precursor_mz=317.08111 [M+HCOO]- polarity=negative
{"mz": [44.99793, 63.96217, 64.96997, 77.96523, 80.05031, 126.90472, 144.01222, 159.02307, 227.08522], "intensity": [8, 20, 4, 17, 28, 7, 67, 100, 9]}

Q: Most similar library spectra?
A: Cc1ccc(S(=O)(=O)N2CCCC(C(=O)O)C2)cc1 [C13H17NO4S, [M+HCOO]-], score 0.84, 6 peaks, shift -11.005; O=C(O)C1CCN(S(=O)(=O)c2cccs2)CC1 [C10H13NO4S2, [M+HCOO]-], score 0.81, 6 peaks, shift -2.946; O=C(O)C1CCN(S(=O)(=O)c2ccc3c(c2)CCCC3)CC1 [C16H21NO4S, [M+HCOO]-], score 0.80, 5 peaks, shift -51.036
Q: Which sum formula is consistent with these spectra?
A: C11H16N2O4S
Q: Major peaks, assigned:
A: 159.02307 C5H7N2O2S-, 144.01222 C5H6NO2S-, 80.05031 C5H6N-
Q: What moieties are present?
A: carboxylic acid, sulfonamide, piperidine
Q: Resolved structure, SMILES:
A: Cn1ccc(S(=O)(=O)N2CCC(C(=O)O)CC2)c1
Q: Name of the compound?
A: 1-[(1-methyl-1H-pyrrol-3-yl)sulfonyl]piperidine-4-carboxylic acid
Q: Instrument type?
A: Orbitrap ID-X
Q: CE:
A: NCE 60
